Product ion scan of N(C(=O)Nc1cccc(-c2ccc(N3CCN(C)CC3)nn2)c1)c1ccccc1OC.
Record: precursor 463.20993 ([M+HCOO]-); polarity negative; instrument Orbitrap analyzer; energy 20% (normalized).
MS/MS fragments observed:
strong (>30%): 122.06050 268.15579 417.20383
medium (5-30%): 44.99768 107.03706
weak (<5%): 312.14578
